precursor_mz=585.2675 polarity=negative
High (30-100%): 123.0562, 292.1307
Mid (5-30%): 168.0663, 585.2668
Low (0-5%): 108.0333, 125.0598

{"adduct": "[2M-H]-", "neutral_mass": "293.1376", "formula": "C14H19N3O4", "precursor_ion": "C28H37N6O8-", "smiles": "COc1cc(NC(=O)NC2CCC(C(=O)O)CC2)ccn1", "name": "4-{[(2-methoxypyridin-4-yl)carbamoyl]amino}cyclohexane-1-carboxylic acid", "instrument": "Bruker timsTOF Pro 2", "collision_energy": "stepped 20/40/60 eV", "ccs": "250.9"}
